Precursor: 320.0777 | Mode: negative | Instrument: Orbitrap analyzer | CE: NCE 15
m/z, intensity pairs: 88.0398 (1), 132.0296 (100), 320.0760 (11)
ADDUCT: [M-H]-
FORMULA: C15H15NO7
FRAGMENTS: 132.0296 C4H6NO4-
CLASS: Hydroxycoumarins
SMILES: Cc1cc(=O)oc2c(CN(CC(=O)O)CC(=O)O)c(O)ccc12
NAME: Calcein Blue
